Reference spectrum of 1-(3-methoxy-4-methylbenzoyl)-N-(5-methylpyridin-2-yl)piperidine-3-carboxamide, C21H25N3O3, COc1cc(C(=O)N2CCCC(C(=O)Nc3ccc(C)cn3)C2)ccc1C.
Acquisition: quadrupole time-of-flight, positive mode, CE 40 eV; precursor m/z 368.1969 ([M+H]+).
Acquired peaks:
91.055 / 7 (C7H7+)
121.065 / 10 (C8H9O+)
149.060 / 100 (C9H9O2+)
